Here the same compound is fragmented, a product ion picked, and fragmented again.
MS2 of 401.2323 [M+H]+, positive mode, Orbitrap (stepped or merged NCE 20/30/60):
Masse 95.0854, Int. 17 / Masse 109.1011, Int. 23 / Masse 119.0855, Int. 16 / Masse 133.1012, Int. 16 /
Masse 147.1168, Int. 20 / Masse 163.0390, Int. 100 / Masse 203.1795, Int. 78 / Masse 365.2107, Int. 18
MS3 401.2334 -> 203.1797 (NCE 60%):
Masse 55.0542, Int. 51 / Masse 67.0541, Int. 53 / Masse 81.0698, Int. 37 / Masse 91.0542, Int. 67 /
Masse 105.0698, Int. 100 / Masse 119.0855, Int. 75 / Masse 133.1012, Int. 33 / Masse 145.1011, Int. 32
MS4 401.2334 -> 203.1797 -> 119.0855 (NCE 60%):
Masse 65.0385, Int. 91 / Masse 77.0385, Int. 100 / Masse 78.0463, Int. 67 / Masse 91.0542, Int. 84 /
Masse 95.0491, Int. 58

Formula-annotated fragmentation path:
C24H33O5+ -(C9H10O5)-> C15H23+ -(C6H12)-> C9H11+
Formula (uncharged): C24H32O5
Inferred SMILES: CC1(O)CCC2C(C)(C)C(O)CCC2(C)C1COc1ccc2ccc(=O)oc2c1
Which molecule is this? 7-[(2,6-dihydroxy-2,5,5,8a-tetramethyl-3,4,4a,6,7,8-hexahydro-1H-naphthalen-1-yl)methoxy]chromen-2-one
